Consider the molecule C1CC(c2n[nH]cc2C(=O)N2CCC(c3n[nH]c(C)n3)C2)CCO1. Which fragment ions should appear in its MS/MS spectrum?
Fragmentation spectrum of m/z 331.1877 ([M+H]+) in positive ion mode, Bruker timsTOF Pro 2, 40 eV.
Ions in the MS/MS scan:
abundant, >30% at m/z 153.114 133.076.
less abundant, 5-30% at m/z 124.088 151.092 106.066 161.071.
low abundance, <5% at m/z 179.083 135.055 122.072 118.053 107.062 123.092.
Ion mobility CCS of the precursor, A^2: 175.0
